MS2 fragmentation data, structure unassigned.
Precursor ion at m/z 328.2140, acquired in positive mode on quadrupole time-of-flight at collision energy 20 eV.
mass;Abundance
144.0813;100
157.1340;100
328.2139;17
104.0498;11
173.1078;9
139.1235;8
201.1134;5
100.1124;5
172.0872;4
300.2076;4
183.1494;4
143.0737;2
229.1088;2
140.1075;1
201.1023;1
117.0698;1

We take [M+H]+, so the intact neutral weighs 328.2140 - 1.0073 = 327.2067 Da.
Tolerance 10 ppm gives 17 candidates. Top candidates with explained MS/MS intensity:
C15H26FN5O2 -1.0 ppm, 51%
C18H25N5O +2.5 ppm, 100%
C16H30N3O2P -2.6 ppm, 51%
Assigned: C18H25N5O; ppm error +2.5; rings + double bonds 9.
Fragment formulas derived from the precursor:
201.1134 C11H13N4+, loss of C7H13NO
183.1494 C10H19N2O+, loss of C8H7N3
172.0872 C10H10N3+, loss of C8H16N2O
157.1340 C8H17N2O+, loss of C10H9N3
139.1235 C8H15N2+, loss of C10H11N3O
100.1124 C6H14N+, loss of C12H12N4O
Substructures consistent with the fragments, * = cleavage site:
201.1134 *CNC(C)c1cn(-c2ccccc2)nn1
183.1494 *C(C)NCC(=O)N1CCCCCC1
172.0872 *C(C)c1cn(-c2ccccc2)nn1
157.1340 *NCC(=O)N1CCCCCC1
Match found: C18H25N5O / CC(NCC(=O)N1CCCCCC1)c1cn(-c2ccccc2)nn1
